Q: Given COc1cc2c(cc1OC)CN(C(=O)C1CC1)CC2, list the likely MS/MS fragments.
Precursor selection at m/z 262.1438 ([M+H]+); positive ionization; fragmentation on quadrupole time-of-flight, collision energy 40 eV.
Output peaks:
strong (>30%): 150.0677 165.0911
medium (5-30%): 69.0336 105.0702 133.0652 134.0725 135.0803 147.0693 162.0911 176.0707 194.1179
CCS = 164.3
